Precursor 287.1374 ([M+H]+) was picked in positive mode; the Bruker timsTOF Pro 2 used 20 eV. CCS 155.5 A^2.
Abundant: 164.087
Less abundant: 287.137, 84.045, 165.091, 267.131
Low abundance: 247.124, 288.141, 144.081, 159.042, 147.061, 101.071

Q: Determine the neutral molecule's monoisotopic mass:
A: 286.1293
Q: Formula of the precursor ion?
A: C14H18F3N2O+
Q: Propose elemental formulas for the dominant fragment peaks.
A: 267.131 C14H17F2N2O+, 247.124 C14H16FN2O+, 164.087 C10H11FN+, 84.045 C4H6NO+
Q: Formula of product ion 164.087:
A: C10H11FN+
Q: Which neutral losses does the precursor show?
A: FH (hydrogen fluoride) to 267.131
Q: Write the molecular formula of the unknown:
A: C14H17F3N2O
Q: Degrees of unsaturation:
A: 6
Q: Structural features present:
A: urea, benzene ring, trifluoromethyl
Q: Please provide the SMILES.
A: CC(Cc1ccccc1C(F)(F)F)NC(=O)N1CCC1
